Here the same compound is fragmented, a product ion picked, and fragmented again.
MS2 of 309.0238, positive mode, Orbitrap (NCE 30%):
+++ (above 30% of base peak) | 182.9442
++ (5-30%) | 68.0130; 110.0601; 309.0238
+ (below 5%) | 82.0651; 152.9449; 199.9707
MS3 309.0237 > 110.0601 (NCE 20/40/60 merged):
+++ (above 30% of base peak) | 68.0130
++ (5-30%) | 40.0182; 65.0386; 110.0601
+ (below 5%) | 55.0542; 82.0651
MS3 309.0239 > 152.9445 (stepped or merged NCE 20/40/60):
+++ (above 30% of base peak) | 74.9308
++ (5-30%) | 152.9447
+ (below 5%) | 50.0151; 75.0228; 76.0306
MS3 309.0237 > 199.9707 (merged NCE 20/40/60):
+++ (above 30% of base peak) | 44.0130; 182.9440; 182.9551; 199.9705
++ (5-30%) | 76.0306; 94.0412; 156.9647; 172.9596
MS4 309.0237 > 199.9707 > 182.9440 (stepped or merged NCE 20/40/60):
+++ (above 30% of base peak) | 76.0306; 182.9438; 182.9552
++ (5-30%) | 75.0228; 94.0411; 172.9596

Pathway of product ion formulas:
C13H14BrN2O2+ -(C7H6BrNO)-> C6H8NO+
C13H14BrN2O2+ -(C6H7NO)-> C7H7BrNO+ -(H3N)-> C7H4BrO+
{"adduct": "[M+H]+", "formula": "C13H13BrN2O2", "name": "2-bromo-N'-(3-oxo-1-cyclohexen-1-yl)benzohydrazide", "smiles": "O=C1C=C(NNC(=O)c2ccccc2Br)CCC1"}
